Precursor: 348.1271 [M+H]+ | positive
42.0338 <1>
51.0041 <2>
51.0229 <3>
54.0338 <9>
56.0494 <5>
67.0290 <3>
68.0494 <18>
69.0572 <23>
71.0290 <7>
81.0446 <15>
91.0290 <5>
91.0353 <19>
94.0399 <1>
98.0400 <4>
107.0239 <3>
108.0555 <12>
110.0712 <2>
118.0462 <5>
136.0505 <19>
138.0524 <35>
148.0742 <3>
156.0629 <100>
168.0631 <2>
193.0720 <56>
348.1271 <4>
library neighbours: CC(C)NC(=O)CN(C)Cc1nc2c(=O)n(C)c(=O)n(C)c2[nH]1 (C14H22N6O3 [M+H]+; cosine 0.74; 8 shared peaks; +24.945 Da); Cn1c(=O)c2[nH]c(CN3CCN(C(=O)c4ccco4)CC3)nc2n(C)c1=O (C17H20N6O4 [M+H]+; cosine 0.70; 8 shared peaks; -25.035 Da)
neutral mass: 347.1205
formula: C13H16F3N5O3
groups: alcohol; tertiary amine; pyrrolidine; imidazole; pyrimidine; trifluoromethyl
smiles: Cn1c(=O)c2[nH]c(CN3CCC(O)(C(F)(F)F)C3)nc2n(C)c1=O
instrument: Orbitrap ID-X, MSn scans merged into one pseudo-MS2
collision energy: stepped or merged NCE 15/20/40/60
